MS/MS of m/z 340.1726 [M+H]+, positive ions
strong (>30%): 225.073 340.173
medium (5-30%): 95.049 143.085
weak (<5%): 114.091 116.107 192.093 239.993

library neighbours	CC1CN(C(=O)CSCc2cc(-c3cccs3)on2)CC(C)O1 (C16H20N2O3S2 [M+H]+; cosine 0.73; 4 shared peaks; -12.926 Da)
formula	C21H25NOS
smiles	Cc1ccc2c(c1)C(OC1CCN(C)CC1)c1ccccc1CS2
name	2-methyl-6,11-dihydrodibenzo[b,e]thiepin-11-yl 1-methyl-4-piperidinyl ether
instrument	Orbitrap ID-X
collision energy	NCE 20%
